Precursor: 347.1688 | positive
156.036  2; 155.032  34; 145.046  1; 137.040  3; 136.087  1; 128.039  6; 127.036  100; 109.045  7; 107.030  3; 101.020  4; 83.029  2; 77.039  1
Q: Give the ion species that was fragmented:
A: [M+H]+
Q: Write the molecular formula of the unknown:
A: C18H20F2N4O
Q: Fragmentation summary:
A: 155.032 C8H5F2O+, 127.036 C7H5F2+, 109.045 C7H6F+
Q: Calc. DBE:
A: 10
Q: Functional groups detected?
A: amide; benzene ring; piperidine
Q: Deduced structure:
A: C1CCN(C(=O)c2cccc(C(F)F)c2)CC1c1n[nH]c(C2CC2)n1
Q: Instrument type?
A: Bruker timsTOF Pro 2
Q: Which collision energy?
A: 60 eV
